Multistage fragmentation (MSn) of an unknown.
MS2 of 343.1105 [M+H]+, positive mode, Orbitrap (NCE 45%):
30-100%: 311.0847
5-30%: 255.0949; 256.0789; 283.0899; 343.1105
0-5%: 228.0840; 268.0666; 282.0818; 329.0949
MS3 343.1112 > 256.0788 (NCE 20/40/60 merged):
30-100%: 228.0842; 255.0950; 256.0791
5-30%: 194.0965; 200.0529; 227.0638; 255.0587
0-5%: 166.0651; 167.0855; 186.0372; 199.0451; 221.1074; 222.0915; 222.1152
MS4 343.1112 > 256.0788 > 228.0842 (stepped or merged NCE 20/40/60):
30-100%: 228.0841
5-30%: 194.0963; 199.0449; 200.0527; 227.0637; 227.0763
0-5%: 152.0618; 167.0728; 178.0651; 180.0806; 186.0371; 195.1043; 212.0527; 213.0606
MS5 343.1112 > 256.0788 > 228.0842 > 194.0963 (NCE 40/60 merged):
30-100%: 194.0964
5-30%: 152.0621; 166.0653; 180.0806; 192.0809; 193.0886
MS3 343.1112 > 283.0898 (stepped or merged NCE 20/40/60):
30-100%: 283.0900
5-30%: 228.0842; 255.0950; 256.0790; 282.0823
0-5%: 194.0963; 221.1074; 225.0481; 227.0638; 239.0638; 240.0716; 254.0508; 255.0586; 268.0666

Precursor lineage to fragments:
C18H19N2O3S+ -(C3H5NO2)-> C15H14NOS+ -(CO)-> C14H14NS+ -(H2S)-> C14H12N+
C18H19N2O3S+ -(C2H4O2)-> C16H15N2OS+
1. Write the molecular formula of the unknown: C18H18N2O3S
2. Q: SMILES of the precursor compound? s1c(C(=O)OC)c(N)c2c(-c3ccc(C)o3)c3c(nc12)CCCC3
3. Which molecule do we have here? methyl 3-amino-4-(5-methyl-2-furyl)-5,6,7,8-tetrahydrothieno[2,3-b]quinoline-2-carboxylate
